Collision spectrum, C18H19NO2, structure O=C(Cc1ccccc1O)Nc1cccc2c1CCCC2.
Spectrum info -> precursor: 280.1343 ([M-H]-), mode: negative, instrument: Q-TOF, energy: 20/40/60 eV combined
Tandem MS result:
| m/z | rel. int. | ion |
|---|---|---|
| 77.0400 | 28 | C6H5- |
| 106.0427 | 21 | C7H6O- |
| 107.0507 | 203 | C7H7O- |
| 133.0297 | 999 | C8H5O2- |
| 146.0978 | 303 | C10H12N- |
| 280.1349 | 380 | C18H18NO2- |
